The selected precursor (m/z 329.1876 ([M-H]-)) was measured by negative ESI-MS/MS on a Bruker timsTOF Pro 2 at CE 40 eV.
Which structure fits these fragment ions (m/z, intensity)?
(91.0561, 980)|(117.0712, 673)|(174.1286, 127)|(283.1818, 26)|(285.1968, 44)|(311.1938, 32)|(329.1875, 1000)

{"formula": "C19H26N2O3", "fragments": "174.1286 C12H16N-, 117.0712 C9H9-, 91.0561 C7H7-", "rdbe": "8"}
